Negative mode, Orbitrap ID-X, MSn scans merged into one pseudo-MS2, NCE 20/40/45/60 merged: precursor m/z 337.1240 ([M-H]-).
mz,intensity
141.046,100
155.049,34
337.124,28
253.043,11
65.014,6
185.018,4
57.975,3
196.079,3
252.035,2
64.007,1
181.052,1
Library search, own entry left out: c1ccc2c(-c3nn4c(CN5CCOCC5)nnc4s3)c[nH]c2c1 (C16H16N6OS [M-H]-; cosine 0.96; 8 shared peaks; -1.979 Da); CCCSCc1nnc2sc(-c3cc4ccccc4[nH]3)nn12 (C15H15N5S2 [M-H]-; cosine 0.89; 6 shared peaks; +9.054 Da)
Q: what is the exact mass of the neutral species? 338.1314
Candidate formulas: C17H18N6S (-0.3 ppm), C21H19FO3 (-1.6 ppm), C15H27ClO4S (-1.7 ppm), C16H22F4OS (-4.4 ppm); 33 CHNOPSFCl formulas within 5 ppm
What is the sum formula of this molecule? C17H18N6S
Label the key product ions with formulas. 253.043 C12H7N5S-
What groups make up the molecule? tertiary amine; benzene ring; indole; piperidine
Can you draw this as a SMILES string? c1ccc2[nH]c(-c3nn4c(CN5CCCCC5)nnc4s3)cc2c1
What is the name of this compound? 2-[3-(piperidin-1-ylmethyl)[1,2,4]triazolo[3,4-b][1,3,4]thiadiazol-6-yl]-1H-indole
